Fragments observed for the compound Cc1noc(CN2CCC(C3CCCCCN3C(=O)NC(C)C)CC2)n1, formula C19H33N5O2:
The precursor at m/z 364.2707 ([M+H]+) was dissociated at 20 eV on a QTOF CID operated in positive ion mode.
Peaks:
- S, 30-100%: 364.271 [C19H34N5O2+] / 280.238 [C16H30N3O+]
- M, 5-30%: 305.197 [C16H25N4O2+] / 279.218 [C15H27N4O+]
- W, 0-5%: 195.186 [C12H23N2+]
CCS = 189.4
